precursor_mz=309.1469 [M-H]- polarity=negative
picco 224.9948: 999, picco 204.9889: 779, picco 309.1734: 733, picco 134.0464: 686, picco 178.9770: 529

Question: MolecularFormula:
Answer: C16H18N6O
Question: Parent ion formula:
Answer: C16H17N6O-
Question: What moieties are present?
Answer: amide; benzene ring; imidazole; pyrimidine
Question: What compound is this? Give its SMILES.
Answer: CC(NC(=O)CCn1cnc2c(N)ncnc21)c1ccccc1
Question: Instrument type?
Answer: Orbitrap ID-X
Question: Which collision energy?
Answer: NCE 20%
